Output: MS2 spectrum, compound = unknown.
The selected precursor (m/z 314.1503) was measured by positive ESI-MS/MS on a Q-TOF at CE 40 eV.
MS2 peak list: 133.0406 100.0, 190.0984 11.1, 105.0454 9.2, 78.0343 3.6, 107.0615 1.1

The [M+H]+ assignment implies a neutral mass of 314.1503 - 1.0073 = 313.1430 Da.
35 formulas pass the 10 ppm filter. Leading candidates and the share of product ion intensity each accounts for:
C10H19N9OS -1.0 ppm, 100%
C17H19N3O3 +1.2 ppm, 100%
C13H15N9O +9.8 ppm, 100%
While C17H19N3O3 and C13H15N9O explain an equal share of the peaks, the assignment goes to C17H19N3O3 (+1.2 ppm, RDBE 10).
Which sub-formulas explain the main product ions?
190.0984 C10H12N3O+, loss of C7H8O2
133.0406 C7H5N2O+, loss of C10H15NO2
105.0454 C6H5N2+, loss of C11H15NO3
78.0343 C5H4N+, loss of C12H16N2O3
Q: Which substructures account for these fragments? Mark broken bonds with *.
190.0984 *CC(C)NC(=O)c1cc(C#N)cn1C
133.0406 *C(=O)c1cc(C#N)cn1C
105.0454 *c1cc(C#N)cn1C
78.0343 *c1cc(*)n(C)c1
Our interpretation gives 4-cyano-N-[1-(2-methoxyphenoxy)propan-2-yl]-1-methyl-1H-pyrrole-2-carboxamide (C17H19N3O3): COc1ccccc1OCC(C)NC(=O)c1cc(C#N)cn1C
